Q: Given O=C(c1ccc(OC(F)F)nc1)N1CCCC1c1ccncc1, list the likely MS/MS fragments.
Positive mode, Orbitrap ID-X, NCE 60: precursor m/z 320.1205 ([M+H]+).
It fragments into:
strong (>30%): 80.049 [C5H6N+] 122.024 [C6H4NO2+]
medium (5-30%): 94.065 [C6H8N+] 130.065 [C9H8N+] 132.081 [C9H10N+] 147.092 [C9H11N2+] 172.021 [C7H4F2NO2+] 175.087 [C10H11N2O+]
weak (<5%): 70.065 [C4H8N+] 93.057 [C6H7N+] 106.065 [C7H8N+] 117.057 [C8H7N+] 142.030 148.100 [C9H12N2+]
